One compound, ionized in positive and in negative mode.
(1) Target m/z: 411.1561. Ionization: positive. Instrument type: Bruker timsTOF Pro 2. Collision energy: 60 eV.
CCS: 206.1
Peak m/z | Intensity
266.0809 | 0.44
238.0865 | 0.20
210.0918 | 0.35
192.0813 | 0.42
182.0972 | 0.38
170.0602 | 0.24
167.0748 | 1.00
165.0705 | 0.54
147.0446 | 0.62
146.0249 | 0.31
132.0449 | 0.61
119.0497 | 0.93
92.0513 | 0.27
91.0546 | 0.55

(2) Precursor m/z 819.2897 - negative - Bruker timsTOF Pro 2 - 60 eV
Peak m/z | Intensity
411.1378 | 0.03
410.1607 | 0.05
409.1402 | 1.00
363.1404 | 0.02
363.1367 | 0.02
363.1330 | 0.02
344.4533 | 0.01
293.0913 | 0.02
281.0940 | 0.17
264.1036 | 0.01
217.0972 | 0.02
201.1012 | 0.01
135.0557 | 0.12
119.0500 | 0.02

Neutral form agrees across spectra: 410.1488 from 411.1561 as [M+H]+, 410.1485 from 819.2897 as [2M-H]-.
{"formula": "C22H22N2O6", "fragments": "from the [M+H]+ precursor, 167.0748 C12H9N+, 147.0446 C9H7O2+, 132.0449 C8H6NO+, 119.0497 C8H7O+, 91.0546 C7H7+", "smiles": "O=C(Nc1cccc(C(=O)N2CCC(O)(C(=O)O)CC2)c1)C1Cc2ccccc2O1"}
